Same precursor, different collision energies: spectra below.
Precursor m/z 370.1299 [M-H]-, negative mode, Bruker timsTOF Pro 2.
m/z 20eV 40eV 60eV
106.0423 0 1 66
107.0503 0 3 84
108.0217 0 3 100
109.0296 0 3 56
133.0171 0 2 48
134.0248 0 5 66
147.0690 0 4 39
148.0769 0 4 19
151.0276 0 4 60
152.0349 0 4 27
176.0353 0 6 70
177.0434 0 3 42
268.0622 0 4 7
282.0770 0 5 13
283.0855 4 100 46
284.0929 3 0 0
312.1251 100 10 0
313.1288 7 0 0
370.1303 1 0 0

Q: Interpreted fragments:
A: 312.1251 C18H18NO4-, 283.0855 C16H13NO4-, 282.0770 C16H12NO4-, 177.0434 C9H7NO3-, 176.0353 C9H6NO3-, 148.0769 C9H10NO-, 147.0690 C9H9NO-, 107.0503 C7H7O-
Q: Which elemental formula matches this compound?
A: C20H21NO6
Q: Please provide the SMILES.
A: CCOc1cc(C(=O)NC2COc3ccccc3C2)ccc1OCC(=O)O
